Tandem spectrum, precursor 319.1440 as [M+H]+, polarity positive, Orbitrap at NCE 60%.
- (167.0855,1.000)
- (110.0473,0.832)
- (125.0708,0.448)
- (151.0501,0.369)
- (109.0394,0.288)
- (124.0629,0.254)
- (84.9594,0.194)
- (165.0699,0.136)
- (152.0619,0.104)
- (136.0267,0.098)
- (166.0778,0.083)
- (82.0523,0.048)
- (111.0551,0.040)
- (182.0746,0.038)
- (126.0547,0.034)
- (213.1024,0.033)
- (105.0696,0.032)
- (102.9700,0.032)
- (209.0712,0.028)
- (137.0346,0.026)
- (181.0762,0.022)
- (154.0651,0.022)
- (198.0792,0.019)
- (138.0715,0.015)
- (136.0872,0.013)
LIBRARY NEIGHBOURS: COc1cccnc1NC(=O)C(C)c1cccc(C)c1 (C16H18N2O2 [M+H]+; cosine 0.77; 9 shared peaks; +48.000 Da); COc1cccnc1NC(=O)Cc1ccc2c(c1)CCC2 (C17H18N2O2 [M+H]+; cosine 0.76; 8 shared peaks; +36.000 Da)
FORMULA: C20H18N2O2
FRAGMENTS: 167.0855 C13H11+, 165.0699 C13H9+, 151.0501 C7H7N2O2+, 136.0267 C6H4N2O2+, 125.0708 C6H9N2O+, 124.0629 C6H8N2O+, 110.0473 C5H6N2O+, 109.0394 C5H5N2O+
GROUPS: amide; methoxy; benzene ring; pyridine
SMILES: c1ccccc1C(C(=O)Nc1ccc(OC)nc1)c1ccccc1
